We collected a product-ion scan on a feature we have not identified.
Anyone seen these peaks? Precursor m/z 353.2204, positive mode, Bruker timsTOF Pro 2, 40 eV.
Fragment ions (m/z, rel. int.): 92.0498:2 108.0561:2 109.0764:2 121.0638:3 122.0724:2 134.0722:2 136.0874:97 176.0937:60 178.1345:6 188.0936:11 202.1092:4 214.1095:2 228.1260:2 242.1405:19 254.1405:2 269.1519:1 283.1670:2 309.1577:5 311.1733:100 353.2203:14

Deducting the [M+H]+ adduct from the precursor gives 353.2204 - 1.0073 = 352.2131 Da.
Considering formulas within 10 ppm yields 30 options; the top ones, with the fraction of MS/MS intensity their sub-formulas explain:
C15H25FN8O -1.2 ppm, 59%
C18H24N8 +2.1 ppm, 99%
C17H28N4O4 +5.9 ppm, 69%
C15H28N8S -7.5 ppm, 58%
Looks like C18H24N8 is the answer: fragments fit, +2.1 ppm, RDBE 11.
Peak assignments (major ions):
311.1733 C15H19N8+, loss of propene (C3H6)
242.1405 C13H16N5+, loss of C5H9N3
188.0936 C9H10N5+, loss of C9H15N3
176.0937 C8H10N5+, loss of C10H15N3
136.0874 C7H10N3+, loss of C11H15N5
Structure: CC(C)n1cnnc1C1CCCN(c2ncnc3c2ncn3C2CC2)C1 (C18H24N8).
